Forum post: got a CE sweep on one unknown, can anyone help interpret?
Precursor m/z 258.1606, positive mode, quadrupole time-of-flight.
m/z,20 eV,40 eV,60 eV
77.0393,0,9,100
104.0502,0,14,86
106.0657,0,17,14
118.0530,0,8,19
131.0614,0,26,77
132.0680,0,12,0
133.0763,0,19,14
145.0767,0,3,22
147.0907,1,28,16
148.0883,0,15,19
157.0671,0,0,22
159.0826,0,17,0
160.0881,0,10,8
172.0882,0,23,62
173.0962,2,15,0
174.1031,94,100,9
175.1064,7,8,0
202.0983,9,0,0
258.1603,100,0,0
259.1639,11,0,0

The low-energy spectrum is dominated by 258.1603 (C15H20N3O+), the high-energy spectrum by 77.0393 (C6H5+).
Selected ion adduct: [M+H]+. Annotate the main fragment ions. 174.1031 C10H12N3+; 172.0882 C10H10N3+; 148.0883 C8H10N3+; 147.0907 C9H11N2+; 145.0767 C9H9N2+; 133.0763 C8H9N2+; 131.0614 C8H7N2+; 118.0530 C7H6N2+. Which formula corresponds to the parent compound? C15H19N3O. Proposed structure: Cc1cc(C)c(C#N)c(N2CCOC(C3CC3)C2)n1.
